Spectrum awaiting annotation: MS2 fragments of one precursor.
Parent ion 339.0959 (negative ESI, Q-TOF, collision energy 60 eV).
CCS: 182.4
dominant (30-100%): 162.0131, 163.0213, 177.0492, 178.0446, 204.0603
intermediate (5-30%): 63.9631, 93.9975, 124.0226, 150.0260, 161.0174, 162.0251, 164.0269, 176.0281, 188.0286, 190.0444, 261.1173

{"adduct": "[M-H]-", "precursor_ion": "C14H19N4O2S2-", "fragments": "261.1173 C13H17N4S-, 204.0603 C10H10N3S-, 178.0446 C8H8N3S-, 177.0492 C9H9N2S-, 176.0281 C8H6N3S-, 162.0251 C8H6N2S-, 162.0131 C7H4N3S-, 150.0260 C7H6N2S-", "formula": "C14H20N4O2S2", "groups": "sulfonamide, piperidine, thiophene, pyrimidine", "smiles": "O=S(C)(=O)N1CCC(Nc2ncnc3sc(CC)cc23)CC1"}
